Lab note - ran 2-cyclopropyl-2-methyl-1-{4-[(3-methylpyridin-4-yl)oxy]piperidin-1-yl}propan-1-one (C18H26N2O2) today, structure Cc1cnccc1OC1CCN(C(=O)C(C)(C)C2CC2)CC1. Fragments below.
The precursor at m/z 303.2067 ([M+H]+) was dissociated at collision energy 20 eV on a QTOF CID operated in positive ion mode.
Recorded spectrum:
strong (>30%): 83.0860 [C6H11+] 110.0606 [C6H8NO+] 194.1548 [C12H20NO+] 220.1340 303.2079 [C18H27N2O2+]
weak (<5%): 152.1078 [C9H14NO+] 166.1594 [C11H20N+]
Collision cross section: 182.5
